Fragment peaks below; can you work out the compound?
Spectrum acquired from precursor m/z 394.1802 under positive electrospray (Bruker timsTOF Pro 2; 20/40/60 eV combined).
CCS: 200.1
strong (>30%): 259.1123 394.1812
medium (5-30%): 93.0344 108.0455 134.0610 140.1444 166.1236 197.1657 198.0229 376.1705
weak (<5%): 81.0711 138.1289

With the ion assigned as [M+H]+, the free molecule has mass 394.1802 - 1.0073 = 393.1729.
89 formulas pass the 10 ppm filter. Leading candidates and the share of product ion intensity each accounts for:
C12H27N9O2S2 0.0 ppm, 100%
C17H21F2N7O2 +1.1 ppm, 100%
C19H27N3O4S +1.8 ppm, 100%
Candidates C19H27N3O4S and C12H27N9O2S2 explain the spectrum equally; C19H27N3O4S is correct (+1.8 ppm, RDBE 8).
Fragment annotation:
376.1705 C19H26N3O3S+, loss of water (H2O)
198.0229 C8H8NO3S+, loss of C11H20N2O
197.1657 C11H21N2O+, loss of C8H7NO3S
166.1236 C10H16NO+, loss of C9H12N2O3S
140.1444 C9H18N+, loss of C10H10N2O4S
134.0610 C8H8NO+, loss of C11H20N2O3S
108.0455 C6H6NO+, loss of C13H22N2O3S
Fragment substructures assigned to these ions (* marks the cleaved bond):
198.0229 *S(=O)(=O)c1ccc(NC(C)=O)cc1
197.1657 *NCC(=O)N1CCC2CCCCC2C1
166.1236 *C(=O)N1CCC2CCCCC2C1
140.1444 *N1CCC2CCCCC2C1
It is N-(4-{[2-(decahydroisoquinolin-2-yl)-2-oxoethyl]sulfamoyl}phenyl)acetamide, C19H27N3O4S; SMILES string CC(=O)Nc1ccc(S(=O)(=O)NCC(=O)N2CCC3CCCCC3C2)cc1.
Note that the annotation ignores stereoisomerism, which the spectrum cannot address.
